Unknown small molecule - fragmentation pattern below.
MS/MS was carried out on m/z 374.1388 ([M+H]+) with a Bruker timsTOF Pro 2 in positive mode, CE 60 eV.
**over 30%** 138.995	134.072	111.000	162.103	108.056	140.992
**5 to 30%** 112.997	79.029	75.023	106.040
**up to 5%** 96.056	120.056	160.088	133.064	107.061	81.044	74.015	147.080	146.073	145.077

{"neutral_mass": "373.1306", "precursor_ion": "C18H21ClN5O2+", "fragments": "162.103 C9H12N3+, 138.995 C7H4ClO+, 134.072 C7H8N3+, 111.000 C6H4Cl+, 108.056 C5H6N3+, 106.040 C5H4N3+, 79.029 C4H3N2+, 75.023 C6H3+", "formula": "C18H20ClN5O2", "rdbe": "11", "groups": "amide; benzene ring; piperidine; pyrimidine; aryl chloride", "smiles": "O=C(CNC(=O)c1ccccc1Cl)NC1CCCN(c2ncccn2)C1"}
